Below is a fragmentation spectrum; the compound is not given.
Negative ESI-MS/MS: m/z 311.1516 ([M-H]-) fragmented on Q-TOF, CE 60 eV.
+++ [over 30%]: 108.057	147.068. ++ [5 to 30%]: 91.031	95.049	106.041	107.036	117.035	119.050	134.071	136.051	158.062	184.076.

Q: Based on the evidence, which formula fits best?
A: C17H20N4O2
Q: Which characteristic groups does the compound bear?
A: methoxy, tertiary amine, benzene ring, pyrrolidine, furan
Q: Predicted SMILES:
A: COC1CC(c2nc(C)n[nH]2)N(Cc2coc3ccccc23)C1
